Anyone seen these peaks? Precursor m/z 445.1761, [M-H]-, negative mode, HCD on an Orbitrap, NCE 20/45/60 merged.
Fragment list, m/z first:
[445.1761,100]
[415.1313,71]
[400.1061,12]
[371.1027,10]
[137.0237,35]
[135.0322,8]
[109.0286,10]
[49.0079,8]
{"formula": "C26H26N2O5", "groups": "amide; methoxy; benzene ring", "smiles": "COc1cc(C(=O)Nc2ccc3c(c2)CCCN3C(=O)c2ccccc2)cc(OC)c1OC"}
